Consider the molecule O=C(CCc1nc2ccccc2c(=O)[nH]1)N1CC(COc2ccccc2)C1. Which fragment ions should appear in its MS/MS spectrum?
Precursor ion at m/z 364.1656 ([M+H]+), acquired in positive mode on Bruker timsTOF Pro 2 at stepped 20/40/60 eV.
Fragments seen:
```text
(91.0545 14)
(92.0521 4)
(107.0496 4)
(119.0861 4)
(120.0449 4)
(130.0658 5)
(132.0448 6)
(147.0811 16)
(155.0610 5)
(164.1080 41)
(173.0718 75)
(201.0668 100)
(364.1662 9)
```
